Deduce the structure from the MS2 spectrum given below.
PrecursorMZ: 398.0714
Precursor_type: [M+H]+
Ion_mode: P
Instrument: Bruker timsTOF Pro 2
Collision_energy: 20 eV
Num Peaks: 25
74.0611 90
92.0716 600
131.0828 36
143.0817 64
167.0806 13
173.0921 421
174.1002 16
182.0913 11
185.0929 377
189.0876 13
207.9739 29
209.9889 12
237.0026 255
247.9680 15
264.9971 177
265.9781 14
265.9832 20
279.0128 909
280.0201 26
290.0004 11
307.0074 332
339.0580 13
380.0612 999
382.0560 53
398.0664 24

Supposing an [M+H]+ ion, M works out to 398.0714 - 1.0073 = 397.0641 Da.
Elemental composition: C16H20BrN3O4, +1.0 ppm, RDBE 8.
How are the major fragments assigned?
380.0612 C16H19BrN3O3+, loss of water (H2O)
307.0074 C13H12BrN2O2+, loss of C3H9NO2
279.0128 C12H12BrN2O+, loss of C4H9NO3
264.9971 C11H10BrN2O+, loss of C5H11NO3
237.0026 C10H10BrN2+, loss of C6H11NO4
185.0929 C8H13N2O3+, loss of C8H8BrNO
173.0921 C7H13N2O3+, loss of C9H8BrNO
92.0716 C3H10NO2+, loss of C13H11BrN2O2
74.0611 C3H8NO+, loss of C13H13BrN2O3
Fragment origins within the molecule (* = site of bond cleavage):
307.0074 *C(=O)C(Cc1c[nH]c2ccc(Br)cc12)NC(C)=O
279.0128 *C(Cc1c[nH]c2ccc(Br)cc12)NC(C)=O
237.0026 *NC(*)Cc1c[nH]c2ccc(Br)cc12
92.0716 *NC(CO)CO
Conclusion: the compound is c1(CC(NC(C)=O)C(=O)NC(CO)CO)c[nH]c2ccc(Br)cc12, formula C16H20BrN3O4.
